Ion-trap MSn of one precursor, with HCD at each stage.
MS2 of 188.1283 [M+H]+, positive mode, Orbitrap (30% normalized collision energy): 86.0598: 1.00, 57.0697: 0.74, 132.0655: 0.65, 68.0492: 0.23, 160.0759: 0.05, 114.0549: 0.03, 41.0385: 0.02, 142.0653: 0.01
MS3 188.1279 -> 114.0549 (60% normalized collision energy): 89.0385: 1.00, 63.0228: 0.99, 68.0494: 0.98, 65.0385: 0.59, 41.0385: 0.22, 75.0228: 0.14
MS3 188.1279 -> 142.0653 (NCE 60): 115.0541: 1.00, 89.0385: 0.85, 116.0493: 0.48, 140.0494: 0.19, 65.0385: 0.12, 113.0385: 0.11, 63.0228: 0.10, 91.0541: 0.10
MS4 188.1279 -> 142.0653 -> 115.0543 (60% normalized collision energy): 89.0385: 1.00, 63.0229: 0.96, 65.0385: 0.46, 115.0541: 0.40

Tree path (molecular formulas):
C9H18NO3+ -(C4H10O)-> C5H8NO2+
{"formula": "C9H17NO3", "name": "H-Hyp(tBu)-OH", "smiles": "CC(C)(C)OC1CNC(C(=O)O)C1"}
